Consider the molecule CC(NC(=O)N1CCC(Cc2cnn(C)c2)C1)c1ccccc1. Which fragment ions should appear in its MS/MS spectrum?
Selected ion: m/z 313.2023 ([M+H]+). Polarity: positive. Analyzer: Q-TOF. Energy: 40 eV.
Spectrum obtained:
strong (>30%): 192.113 [C10H14N3O+] 105.070 [C8H9+] 95.061 [C5H7N2+] 149.108 [C9H13N2+]
medium (5-30%): 166.134 [C9H16N3+] 108.081 [C7H10N+] 147.092 [C9H11N2+] 79.055 [C6H7+] 103.055 [C8H7+] 121.077 [C7H9N2+]
weak (<5%): 77.039 [C6H5+] 134.084 [C8H10N2+] 137.108 [C8H13N2+] 135.092 [C8H11N2+] 94.066 [C6H8N+]
